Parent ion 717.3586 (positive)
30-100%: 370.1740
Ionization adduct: [2M+Na]+. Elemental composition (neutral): C18H25N3O4. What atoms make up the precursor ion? C36H50N6NaO8+. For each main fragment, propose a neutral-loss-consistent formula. 370.1740 C18H25N3NaO4+. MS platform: Bruker timsTOF Pro 2. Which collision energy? 20 eV. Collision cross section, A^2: 258.8.
